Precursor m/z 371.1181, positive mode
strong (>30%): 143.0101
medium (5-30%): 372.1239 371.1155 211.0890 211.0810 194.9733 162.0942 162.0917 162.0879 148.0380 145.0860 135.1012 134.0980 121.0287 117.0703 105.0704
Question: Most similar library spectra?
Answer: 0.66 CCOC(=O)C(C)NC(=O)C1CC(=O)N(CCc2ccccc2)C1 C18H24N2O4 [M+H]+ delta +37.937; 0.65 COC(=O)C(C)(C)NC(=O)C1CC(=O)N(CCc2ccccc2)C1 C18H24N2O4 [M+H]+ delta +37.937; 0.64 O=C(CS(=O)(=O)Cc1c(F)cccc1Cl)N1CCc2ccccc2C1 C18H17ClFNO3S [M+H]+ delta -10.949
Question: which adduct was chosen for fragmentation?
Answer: [M+Na]+
Question: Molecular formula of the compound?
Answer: C18H18F2N2O3
Question: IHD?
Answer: 10
Question: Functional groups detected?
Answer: amide, benzene ring
Question: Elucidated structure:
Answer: O=C(CNC(=O)c1ccccc1OC(F)F)NCCc1ccccc1
Question: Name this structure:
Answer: 2-{[2-(difluoromethoxy)phenyl]formamido}-N-(2-phenylethyl)acetamide
Question: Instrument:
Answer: Bruker timsTOF Pro 2
Question: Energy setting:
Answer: 40 eV
Question: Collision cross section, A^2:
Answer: 172.0
